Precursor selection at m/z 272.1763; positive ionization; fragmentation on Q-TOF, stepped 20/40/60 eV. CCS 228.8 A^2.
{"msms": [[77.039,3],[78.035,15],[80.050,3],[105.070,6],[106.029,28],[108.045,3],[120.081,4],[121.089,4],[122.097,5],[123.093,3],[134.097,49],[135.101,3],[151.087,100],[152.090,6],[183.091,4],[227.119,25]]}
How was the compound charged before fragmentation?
[M+H]+
Neutral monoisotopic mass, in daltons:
271.1685
Which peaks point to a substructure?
77.039 = phenyl
Predicted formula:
C16H21N3O
double_bond_equivalents:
8
Predicted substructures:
amide; aniline nitrogen; benzene ring
Give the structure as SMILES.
c1(N(C)Cc2ccc(C(=O)N(C)C)[nH]2)cccc(C)c1
